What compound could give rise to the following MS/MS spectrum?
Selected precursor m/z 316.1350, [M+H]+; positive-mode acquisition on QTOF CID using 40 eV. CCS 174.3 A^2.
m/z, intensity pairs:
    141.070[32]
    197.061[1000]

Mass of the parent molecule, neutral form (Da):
315.1271
Give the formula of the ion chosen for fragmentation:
C18H19FNO3+
Proposed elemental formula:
C18H18FNO3
How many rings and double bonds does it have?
10
Does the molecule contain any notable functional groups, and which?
amide, alcohol, benzene ring, pyrrolidine
Connectivity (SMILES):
C1N(C(=O)c2ccccc2Oc2ccccc2)CCC1(F)CO
